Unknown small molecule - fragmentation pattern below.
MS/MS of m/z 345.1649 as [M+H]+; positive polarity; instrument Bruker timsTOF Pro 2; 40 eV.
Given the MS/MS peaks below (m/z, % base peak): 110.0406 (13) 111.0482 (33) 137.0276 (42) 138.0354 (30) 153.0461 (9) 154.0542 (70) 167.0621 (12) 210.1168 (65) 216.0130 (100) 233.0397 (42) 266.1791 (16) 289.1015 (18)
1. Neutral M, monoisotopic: 344.1570
2. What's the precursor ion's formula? C16H26FN2O3S+
3. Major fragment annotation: 289.1015 C12H18FN2O3S+, 266.1791 C15H23FN2O+, 216.0130 C8H7FNO3S+, 138.0354 C7H5FNO+, 110.0406 C6H5FN+
4. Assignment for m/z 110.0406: C6H5FN+
5. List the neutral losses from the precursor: C4H8 (butene) to 289.1015
6. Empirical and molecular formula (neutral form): C16H25FN2O3S
7. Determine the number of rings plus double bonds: 5
8. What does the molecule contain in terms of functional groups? amide, aniline nitrogen, sulfonamide, benzene ring, aryl fluoride
9. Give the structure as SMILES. CC(C)CN(CC(C)C)C(=O)c1ccc(F)c(NS(C)(=O)=O)c1
